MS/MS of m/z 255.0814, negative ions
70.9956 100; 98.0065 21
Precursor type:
[M-H]-
Monoisotopic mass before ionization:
256.0882
Composition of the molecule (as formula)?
C11H16N2O3S
Write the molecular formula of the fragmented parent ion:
C11H15N2O3S-
Translate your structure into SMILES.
Cc1ncsc1C(=O)NC(C(=O)O)C(C)(C)C
Which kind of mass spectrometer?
Orbitrap ID-X
CE:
NCE 60
